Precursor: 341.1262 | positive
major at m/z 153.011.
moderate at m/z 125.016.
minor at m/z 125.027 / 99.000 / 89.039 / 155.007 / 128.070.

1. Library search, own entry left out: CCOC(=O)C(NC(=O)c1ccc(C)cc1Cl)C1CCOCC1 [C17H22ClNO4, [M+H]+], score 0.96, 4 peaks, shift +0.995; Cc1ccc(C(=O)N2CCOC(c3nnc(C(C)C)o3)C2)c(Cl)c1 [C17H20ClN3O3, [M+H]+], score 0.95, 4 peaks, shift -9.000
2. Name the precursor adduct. [M+H]+
3. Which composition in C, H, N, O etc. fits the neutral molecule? C16H21ClN2O4
4. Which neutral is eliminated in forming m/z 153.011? C8H16N2O3
5. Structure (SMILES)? Cc1cc(Cl)ccc1C(=O)N1CCOC(CN(C)CC(=O)O)C1
6. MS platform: Bruker timsTOF Pro 2
7. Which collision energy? 40 eV
8. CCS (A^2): 177.1
